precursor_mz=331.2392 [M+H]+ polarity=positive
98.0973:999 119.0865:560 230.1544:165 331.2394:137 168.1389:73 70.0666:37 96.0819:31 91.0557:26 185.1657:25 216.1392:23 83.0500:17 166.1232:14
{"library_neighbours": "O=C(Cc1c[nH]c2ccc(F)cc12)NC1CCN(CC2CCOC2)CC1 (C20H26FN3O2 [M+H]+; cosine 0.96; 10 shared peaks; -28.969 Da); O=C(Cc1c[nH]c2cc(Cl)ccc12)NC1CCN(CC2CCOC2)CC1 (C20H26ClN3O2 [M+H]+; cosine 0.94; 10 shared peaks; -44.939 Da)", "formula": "C20H30N2O2", "fragments": "230.1544 C15H20NO+, 168.1389 C10H18NO+, 119.0865 C9H11+, 98.0973 C6H12N+, 70.0666 C4H8N+", "smiles": "Cc1ccc(C)c(CC(=O)NC2CCN(CC3CCOC3)CC2)c1", "name": "2-(2,5-dimethylphenyl)-N-{1-[(oxolan-3-yl)methyl]piperidin-4-yl}acetamide", "instrument": "Bruker timsTOF Pro 2", "collision_energy": "40 eV"}
